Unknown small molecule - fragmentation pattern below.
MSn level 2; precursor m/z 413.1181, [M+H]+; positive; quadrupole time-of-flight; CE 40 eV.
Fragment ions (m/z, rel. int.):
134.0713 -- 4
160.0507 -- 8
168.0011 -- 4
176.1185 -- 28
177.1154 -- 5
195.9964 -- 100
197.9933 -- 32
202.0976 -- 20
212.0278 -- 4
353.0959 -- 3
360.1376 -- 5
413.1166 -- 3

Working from [M+H]+: M = 413.1181 - 1.0073 = 412.1108 Da.
At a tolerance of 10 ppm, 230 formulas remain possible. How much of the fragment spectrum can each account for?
C16H15F3N6O4 +0.3 ppm, 98%
C13H20Cl2F2N8O +0.7 ppm, 100%
C12H20ClF2N8O2P +1.2 ppm, 100%
C18H19ClF2N4O3 -1.3 ppm, 100%
C21H18ClFN4O2 +1.4 ppm, 100%
Both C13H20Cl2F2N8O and C21H18ClFN4O2 rationalize the MS/MS pattern to the same extent, and the correct formula is C21H18ClFN4O2 (+1.4 ppm, RDBE 14).
Which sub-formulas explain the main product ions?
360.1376 C21H17FN4O+, loss of ClH2O
353.0959 C19H15ClFN4+, loss of C2H4O2
212.0278 C10H8ClFNO+, loss of C11H11N3O
202.0976 C11H12N3O+, loss of C10H7ClFNO
195.9964 C9H4ClFNO+, loss of C12H15N3O
176.1185 C10H14N3+, loss of C11H5ClFNO2
168.0011 C8H4ClFN+, loss of C13H15N3O2
160.0507 C8H6N3O+, loss of C13H13ClFNO
134.0713 C7H8N3+, loss of C14H11ClFNO2
The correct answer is 3-(2-chloro-6-fluorophenyl)-5-methyl-N-(1-propyl-1H-1,3-benzodiazol-2-yl)-1,2-oxazole-4-carboxamide, C21H18ClFN4O2, SMILES CCCn1c(NC(=O)c2c(-c3c(F)cccc3Cl)noc2C)nc2ccccc21.
